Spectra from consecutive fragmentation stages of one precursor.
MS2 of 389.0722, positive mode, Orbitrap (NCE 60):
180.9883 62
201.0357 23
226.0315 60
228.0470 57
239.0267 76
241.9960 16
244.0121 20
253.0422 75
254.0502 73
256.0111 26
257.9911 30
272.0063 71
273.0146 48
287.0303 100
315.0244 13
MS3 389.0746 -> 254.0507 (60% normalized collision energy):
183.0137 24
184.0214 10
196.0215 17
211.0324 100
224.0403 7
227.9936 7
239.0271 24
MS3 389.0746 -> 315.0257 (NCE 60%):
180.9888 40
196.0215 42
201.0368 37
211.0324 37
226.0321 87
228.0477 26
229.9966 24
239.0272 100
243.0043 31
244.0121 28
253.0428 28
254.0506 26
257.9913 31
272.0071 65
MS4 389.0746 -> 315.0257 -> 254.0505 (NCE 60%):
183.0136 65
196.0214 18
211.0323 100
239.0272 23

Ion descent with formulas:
C17H17N4O3S2+ -(C2H6N2O)-> C15H11N2O2S2+
adduct	[M+H]+
formula	C17H16N4O3S2
smiles	CNC(=O)NC(=O)CSc1ncnc2scc(-c3cccc(OC)c3)c12
